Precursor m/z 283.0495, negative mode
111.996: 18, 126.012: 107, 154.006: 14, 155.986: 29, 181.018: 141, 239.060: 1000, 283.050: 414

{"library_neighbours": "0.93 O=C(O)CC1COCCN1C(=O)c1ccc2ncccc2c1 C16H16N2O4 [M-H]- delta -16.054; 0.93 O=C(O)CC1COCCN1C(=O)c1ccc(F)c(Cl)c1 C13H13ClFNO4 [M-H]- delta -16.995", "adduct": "[M-H]-", "formula": "C12H13ClN2O4", "fragments": "239.060 C11H12ClN2O2-, 181.018 C8H6ClN2O-", "neutral_losses": "CO2 (carbon dioxide) to 239.060", "smiles": "O=C(O)CC1COCCN1C(=O)c1ccc(Cl)cn1", "instrument": "Bruker timsTOF Pro 2", "collision_energy": "stepped 20/40/60 eV", "ccs": "163.8"}
